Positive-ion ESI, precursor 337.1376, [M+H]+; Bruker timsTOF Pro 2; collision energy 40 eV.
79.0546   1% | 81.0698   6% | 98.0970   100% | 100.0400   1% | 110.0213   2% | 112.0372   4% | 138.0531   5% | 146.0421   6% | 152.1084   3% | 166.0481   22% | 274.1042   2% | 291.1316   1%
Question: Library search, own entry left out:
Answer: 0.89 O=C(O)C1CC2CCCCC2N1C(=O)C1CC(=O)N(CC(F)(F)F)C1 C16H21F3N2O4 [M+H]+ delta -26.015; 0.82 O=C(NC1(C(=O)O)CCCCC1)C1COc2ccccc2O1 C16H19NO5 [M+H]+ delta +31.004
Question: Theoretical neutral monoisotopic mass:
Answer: 336.1297
Question: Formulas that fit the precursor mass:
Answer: C14H19F3N2O4 (+1.9 ppm), C12H21F5N2OS (+2.5 ppm), C10H21FN8S2 (-3.4 ppm), C15H20F4N2S (+5.9 ppm); 62 CHNOPSFCl formulas within 10 ppm
Question: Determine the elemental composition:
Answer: C14H19F3N2O4
Question: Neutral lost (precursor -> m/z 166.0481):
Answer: C8H13NO3
Question: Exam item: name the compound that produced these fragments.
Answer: 1-[5-oxo-1-(2,2,2-trifluoroethyl)pyrrolidine-3-amido]cyclohexane-1-carboxylic acid
Question: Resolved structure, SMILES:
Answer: O=C(O)C1(NC(=O)C2CC(=O)N(CC(F)(F)F)C2)CCCCC1
